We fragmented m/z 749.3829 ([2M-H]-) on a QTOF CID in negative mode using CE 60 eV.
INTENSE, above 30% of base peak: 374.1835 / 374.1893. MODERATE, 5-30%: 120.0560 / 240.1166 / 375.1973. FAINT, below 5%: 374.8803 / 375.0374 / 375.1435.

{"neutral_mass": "375.1947", "formula": "C23H25N3O2", "smiles": "COc1ccc(C(C)C(=O)Nc2c(C)c(C3CC3)nn2-c2ccccc2)cc1"}
